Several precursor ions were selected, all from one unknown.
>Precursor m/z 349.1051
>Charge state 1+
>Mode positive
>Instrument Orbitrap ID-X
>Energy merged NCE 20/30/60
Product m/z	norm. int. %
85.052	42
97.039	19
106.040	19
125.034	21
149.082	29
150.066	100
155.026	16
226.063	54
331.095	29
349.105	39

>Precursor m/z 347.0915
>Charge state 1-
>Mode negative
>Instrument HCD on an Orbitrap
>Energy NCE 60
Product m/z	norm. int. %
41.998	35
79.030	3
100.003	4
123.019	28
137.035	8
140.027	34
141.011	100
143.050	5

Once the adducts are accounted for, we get 348.0978 from 349.1051 as [M+H]+; 348.0988 from 347.0915 as [M-H]-.
Question: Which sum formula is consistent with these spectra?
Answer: C16H17ClN4O3
Question: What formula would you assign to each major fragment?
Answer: from the [M+H]+ precursor, 331.095 C16H16ClN4O2+, 226.063 C11H13ClNO2+, 150.066 C7H8N3O+, 149.082 C7H9N4+, 125.034 C5H5N2O2+
Question: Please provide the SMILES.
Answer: c1cc(OCC(=O)NCCNC(=O)c2cnccn2)cc(C)c1Cl
